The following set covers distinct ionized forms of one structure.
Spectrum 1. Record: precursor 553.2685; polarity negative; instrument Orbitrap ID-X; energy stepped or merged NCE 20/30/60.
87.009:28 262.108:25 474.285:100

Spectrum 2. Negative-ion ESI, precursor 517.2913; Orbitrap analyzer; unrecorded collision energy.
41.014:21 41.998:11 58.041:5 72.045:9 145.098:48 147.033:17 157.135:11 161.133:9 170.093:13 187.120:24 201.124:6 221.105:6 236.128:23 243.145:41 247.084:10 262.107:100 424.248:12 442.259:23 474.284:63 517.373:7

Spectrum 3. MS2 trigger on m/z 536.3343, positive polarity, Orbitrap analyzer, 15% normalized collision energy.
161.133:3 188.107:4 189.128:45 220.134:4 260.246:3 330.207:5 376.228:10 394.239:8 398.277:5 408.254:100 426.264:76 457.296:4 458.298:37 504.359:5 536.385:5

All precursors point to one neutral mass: 518.2991 from 553.2685 as [M+Cl]-; 518.2986 from 517.2913 as [M-H]-; 518.3005 from 536.3343 as [M+NH4]+.
FORMULA	C28H42N2O7
FRAGMENTS	from the [M+NH4]+ precursor, 426.264 C26H36NO4+, 408.254 C26H34NO3+, 394.239 C25H32NO3+
CLASS	Macrolactams
SMILES	COC1CCC=C(C)C(=O)Nc2cc(O)cc(c2)CC(C)CC(OC)C(O)C(C)C=C(C)C1OC(N)=O
